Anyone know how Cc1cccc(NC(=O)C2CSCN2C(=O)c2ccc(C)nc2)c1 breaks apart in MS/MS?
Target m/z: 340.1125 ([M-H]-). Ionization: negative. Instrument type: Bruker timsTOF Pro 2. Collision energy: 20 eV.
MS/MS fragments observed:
mz,intensity
152.0176,7
161.0723,11
175.0514,7
179.0288,10
192.0486,100
225.1033,7
294.1252,10
340.1131,37
